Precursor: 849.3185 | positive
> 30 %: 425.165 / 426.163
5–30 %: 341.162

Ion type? [2M+H]+
Predicted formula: C22H24N4O3S
Functional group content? amide, sulfonamide, benzene ring, piperidine, pyrazole
Predicted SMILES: O=C(NCC1CCN(S(=O)(=O)c2ccccc2)CC1)c1ccnn1-c1ccccc1
Instrument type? Bruker timsTOF Pro 2
CE: 20 eV
CCS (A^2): 265.4
